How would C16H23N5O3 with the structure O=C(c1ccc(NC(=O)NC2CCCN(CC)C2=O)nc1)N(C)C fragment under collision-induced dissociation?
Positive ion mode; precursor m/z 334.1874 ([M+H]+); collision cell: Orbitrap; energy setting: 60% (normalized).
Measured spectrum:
44.0493:5(C2H6N+) 70.0648:52(C4H8N+) 72.0441:36(C3H6NO+) 78.0335:10(C5H4N+) 98.0961:100(C6H12N+) 106.0285:14(C6H4NO+) 125.1070:16(C7H13N2+) 143.1177:23(C7H15N2O+) 149.0343:83(C7H5N2O2+) 149.0708:3(C8H9N2O+) 192.0767:37(C9H10N3O2+)
